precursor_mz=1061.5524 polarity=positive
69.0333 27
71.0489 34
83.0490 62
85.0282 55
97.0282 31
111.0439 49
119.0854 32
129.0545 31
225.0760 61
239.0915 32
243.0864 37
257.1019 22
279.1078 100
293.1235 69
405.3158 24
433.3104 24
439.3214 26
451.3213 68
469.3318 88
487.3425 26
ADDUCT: [M+H]+
FORMULA: C52H84O22
FRAGMENTS: 469.3318 C30H45O4+; 451.3213 C30H43O3+; 293.1235 C12H21O8+; 279.1078 C11H19O8+; 243.0864 C11H15O6+; 111.0439 C6H7O2+; 85.0282 C4H5O2+; 83.0490 C5H7O+
CLASS: Triterpenoids
SMILES: CC1OC(OC2C(O)COC(OC3C(C)OC(OC4C(OC(=O)C56CCC(C)(C)CC5C5=CCC7C8(C)CC(O)C(O)C(C)(CO)C8C(O)CC7(C)C5(C)CC6)OCC(O)C4O)C(O)C3O)C2O)C(O)C(O)C1O
INSTRUMENT: Orbitrap ID-X, MSn scans merged into one pseudo-MS2
COLLISION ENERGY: merged NCE 15/20/40/60
